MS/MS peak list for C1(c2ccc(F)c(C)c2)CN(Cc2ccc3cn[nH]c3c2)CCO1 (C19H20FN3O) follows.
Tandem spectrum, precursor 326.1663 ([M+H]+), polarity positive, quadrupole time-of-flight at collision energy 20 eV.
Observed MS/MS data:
- tall [over 30%]: 131.061 326.167
- medium [5 to 30%]: 196.114 253.114
- short [up to 5%]: 194.098
